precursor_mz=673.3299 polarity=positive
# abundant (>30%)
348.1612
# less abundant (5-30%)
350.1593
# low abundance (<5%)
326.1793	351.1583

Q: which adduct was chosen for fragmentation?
[2M+Na]+
Predicted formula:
C17H27NO3S
Instrument:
Bruker timsTOF Pro 2
Energy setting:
20 eV
CCS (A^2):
269.6
